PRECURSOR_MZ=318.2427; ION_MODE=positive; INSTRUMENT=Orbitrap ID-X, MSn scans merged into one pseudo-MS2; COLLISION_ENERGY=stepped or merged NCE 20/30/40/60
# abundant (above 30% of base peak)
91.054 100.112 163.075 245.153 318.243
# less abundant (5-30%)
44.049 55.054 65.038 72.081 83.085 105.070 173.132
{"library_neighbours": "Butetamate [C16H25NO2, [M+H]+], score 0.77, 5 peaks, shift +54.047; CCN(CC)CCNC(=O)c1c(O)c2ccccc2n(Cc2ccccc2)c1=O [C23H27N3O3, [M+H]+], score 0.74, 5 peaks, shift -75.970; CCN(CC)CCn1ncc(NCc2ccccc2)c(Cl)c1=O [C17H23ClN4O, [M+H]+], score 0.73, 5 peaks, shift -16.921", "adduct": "[M+H]+", "neutral_mass": "317.2355", "formula": "C20H31NO2", "diagnostic_ions": "91.054 = benzyl/tropylium", "class": "Benzenoids > Benzene and substituted derivatives", "smiles": "CCN(CC)CCOC(=O)C(c1ccccc1)C1CCCCC1", "name": "drofenine"}
